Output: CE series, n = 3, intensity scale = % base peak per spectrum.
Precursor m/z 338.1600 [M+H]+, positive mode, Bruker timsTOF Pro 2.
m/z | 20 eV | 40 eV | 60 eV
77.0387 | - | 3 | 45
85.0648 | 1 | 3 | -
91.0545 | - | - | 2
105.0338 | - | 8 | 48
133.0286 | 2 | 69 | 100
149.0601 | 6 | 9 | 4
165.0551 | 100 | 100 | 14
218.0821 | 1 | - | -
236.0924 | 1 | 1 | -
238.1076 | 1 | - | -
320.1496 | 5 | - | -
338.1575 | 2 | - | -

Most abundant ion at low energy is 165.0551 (C9H9O3+); at high energy it is 133.0286 (C8H5O2+).
Question: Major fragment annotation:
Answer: 165.0551 C9H9O3+, 133.0286 C8H5O2+, 105.0338 C7H5O+, 77.0387 C6H5+
Question: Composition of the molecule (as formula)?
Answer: C17H23NO6
Question: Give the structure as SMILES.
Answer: COc1ccc(CNC(=O)C(C)OCC2CCCO2)cc1C(=O)O
